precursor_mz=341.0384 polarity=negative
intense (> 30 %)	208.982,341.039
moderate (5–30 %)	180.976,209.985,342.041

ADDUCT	[M-H]-
NEUTRAL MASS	342.0454
FORMULA	C15H11ClN6S
FRAGMENTS	208.982 C8H4ClN3S-
SMILES	Clc1ccc(-c2nnc(SCc3cn4cccnc4n3)[nH]2)cc1
INSTRUMENT	Bruker timsTOF Pro 2
COLLISION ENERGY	20 eV
CCS	181.3
